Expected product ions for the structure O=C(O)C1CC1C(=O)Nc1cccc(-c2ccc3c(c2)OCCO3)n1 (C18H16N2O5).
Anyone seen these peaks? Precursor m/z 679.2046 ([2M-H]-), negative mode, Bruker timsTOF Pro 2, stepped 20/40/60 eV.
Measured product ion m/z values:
MZ:227.0831; i:0.07 / MZ:267.0790; i:0.08 / MZ:295.1098; i:0.36 / MZ:339.0999; i:1.00
CCS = 255.7
